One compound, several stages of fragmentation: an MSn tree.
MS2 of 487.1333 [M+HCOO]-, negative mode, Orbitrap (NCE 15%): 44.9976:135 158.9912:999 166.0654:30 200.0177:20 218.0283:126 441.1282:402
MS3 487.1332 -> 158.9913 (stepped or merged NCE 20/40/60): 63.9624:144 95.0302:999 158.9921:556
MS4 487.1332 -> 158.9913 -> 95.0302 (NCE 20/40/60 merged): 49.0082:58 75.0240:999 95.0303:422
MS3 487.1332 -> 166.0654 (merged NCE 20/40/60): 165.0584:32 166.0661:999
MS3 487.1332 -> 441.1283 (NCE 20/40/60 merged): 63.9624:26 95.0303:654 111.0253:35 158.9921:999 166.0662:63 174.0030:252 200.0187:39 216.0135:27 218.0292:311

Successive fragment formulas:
C24H24FN2O6S- -(C12H16FNO6S)-> C12H8N-
C24H24FN2O6S- -(CH2O2)-> C23H22FN2O4S-
formula	C23H23FN2O4S
smiles	O=S(=O)(c1ccc(F)cc1)N(CCO)CC(O)Cn1c2ccccc2c2ccccc21
